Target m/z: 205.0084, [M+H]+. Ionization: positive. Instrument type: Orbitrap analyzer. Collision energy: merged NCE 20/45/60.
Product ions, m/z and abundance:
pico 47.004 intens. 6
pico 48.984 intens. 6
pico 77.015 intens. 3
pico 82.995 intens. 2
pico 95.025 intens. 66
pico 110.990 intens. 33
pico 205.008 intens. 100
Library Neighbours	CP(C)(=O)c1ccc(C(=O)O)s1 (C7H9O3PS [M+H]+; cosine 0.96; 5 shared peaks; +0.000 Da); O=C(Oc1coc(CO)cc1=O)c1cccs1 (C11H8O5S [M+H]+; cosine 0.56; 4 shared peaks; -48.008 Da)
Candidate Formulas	C7H9O3PS (+0.6 ppm), C6H3ClF2N4 (-1.5 ppm), C6H5FN2O3S (+3.1 ppm), C4H7F3N2S2 (+4.2 ppm); 6 CHNOPSFCl formulas within 5 ppm
Formula	C7H9O3PS
Fragments	110.990 C5H3OS+; 47.004 CH4P+
Smiles	CP(C)(=O)c1csc(C(=O)O)c1
